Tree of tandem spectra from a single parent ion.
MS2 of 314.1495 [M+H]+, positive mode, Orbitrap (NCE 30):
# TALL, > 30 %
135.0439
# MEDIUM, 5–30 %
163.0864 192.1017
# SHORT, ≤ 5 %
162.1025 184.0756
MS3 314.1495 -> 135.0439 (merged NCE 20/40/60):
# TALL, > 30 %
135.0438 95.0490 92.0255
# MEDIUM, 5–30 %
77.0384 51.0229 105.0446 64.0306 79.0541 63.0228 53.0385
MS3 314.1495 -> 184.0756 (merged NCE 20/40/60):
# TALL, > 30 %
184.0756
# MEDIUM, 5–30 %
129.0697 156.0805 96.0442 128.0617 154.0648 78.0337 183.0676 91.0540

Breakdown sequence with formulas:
C17H20N3O3+ -(C9H13N3O)-> C8H7O2+
{"formula": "C17H19N3O3", "smiles": "COc1ccccc1C(=O)NCCCNC(=O)c1ccccn1"}
